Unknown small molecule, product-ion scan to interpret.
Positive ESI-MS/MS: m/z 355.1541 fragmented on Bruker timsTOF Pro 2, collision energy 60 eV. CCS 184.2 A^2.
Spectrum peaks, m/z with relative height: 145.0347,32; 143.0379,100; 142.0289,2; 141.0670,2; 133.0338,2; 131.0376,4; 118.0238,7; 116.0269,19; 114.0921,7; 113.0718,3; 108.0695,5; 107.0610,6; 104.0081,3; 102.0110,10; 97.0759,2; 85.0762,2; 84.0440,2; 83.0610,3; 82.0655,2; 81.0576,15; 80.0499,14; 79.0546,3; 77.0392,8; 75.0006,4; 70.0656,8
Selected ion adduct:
[M+H]+
What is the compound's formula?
C16H23ClN4O3
Give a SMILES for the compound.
Cc1nn(CC(=O)NC2CCN(C3CCOCC3)C2=O)c(C)c1Cl
